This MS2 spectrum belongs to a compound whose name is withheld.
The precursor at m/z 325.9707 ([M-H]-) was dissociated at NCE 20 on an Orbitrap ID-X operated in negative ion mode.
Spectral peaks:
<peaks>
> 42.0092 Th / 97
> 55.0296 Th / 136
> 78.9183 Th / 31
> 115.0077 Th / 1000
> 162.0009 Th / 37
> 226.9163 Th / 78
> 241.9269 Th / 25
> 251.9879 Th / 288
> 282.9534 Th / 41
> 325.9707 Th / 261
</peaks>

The [M-H]- assignment implies a neutral mass of 325.9707 + 1.0073 = 326.9780 Da.
The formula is C10H10BrN5OS (-3.0 ppm, RDBE 8).
Sub-formulas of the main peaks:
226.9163 C8H4BrOS-, loss of C2H5N5
115.0077 C2H3N4S-, loss of C8H6BrNO
78.9183 Br-, loss of C10H9N5OS; bromide
Substructures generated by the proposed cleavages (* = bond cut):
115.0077 *Sc1nnnn1C
ID: Cn1nnnc1SCC(=O)Nc1cccc(Br)c1  FORMULA: C10H10BrN5OS
